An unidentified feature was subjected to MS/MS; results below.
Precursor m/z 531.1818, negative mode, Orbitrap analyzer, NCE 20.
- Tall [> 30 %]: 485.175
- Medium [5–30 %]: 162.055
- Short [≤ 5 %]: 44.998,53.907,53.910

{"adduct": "[M+HCOO]-", "formula": "C26H26N6O2S", "name": "Olmutinib", "smiles": "C=CC(=O)Nc1cccc(Oc2nc(Nc3ccc(N4CCN(C)CC4)cc3)nc3ccsc23)c1"}
